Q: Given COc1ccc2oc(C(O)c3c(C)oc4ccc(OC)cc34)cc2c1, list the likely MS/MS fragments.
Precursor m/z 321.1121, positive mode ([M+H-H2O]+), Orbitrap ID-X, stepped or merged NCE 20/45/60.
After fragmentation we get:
123.0437:3 207.0807:5 218.0727:4 219.0805:3 235.0754:13 245.0598:5[C17H9O2+] 246.0676:3[C17H10O2+] 247.0752:3[C17H11O2+] 249.0910:6[C17H13O2+] 250.0986:4[C17H14O2+] 261.0906:4[C18H13O2+] 263.0701:7[C17H11O3+] 264.0775:5[C17H12O3+] 277.0861:4[C18H13O3+] 278.0936:11[C18H14O3+] 288.0778:3[C19H12O3+] 289.0859:6[C19H13O3+] 291.0651:6[C18H11O4+] 306.0886:10[C19H14O4+] 321.1119:100[C20H17O4+]
